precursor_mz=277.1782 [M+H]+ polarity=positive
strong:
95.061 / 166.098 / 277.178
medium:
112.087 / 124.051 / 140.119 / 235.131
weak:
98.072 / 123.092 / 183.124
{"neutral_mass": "276.1699", "formula": "C13H20N6O", "precursor_ion": "C13H21N6O+", "rdbe": "7", "groups": "urea, pyrazole", "smiles": "CC(C)c1nn(C)cc1NC(=O)NCCc1cn[nH]c1", "instrument": "Bruker timsTOF Pro 2", "collision_energy": "20 eV", "ccs": "169.0"}
